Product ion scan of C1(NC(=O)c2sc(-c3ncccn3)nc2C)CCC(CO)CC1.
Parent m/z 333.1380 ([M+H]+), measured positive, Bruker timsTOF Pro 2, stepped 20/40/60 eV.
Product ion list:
BEGIN PEAKS
70.9971, int 2
92.0386, int 3
93.0449, int 4
98.9904, int 2
106.0408, int 7
110.0062, int 4
137.0175, int 11
176.0291, int 4
178.0446, int 65
204.0219, int 8
221.0496, int 20
333.1395, int 100
END PEAKS
CCS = 281.5
